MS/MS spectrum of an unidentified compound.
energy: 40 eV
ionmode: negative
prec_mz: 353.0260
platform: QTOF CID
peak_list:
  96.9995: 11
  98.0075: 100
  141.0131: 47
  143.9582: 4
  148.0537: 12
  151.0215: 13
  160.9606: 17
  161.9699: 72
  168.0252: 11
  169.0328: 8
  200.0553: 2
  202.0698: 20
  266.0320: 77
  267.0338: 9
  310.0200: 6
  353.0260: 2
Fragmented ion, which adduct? [M-H]-
What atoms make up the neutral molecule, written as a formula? C14H14N2O5S2
Compound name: 3-[(2-carbamoylthiophen-3-yl)sulfamoyl]-4,5-dimethylbenzoic acid
Structure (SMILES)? Cc1cc(C(=O)O)cc(S(=O)(=O)Nc2ccsc2C(N)=O)c1C
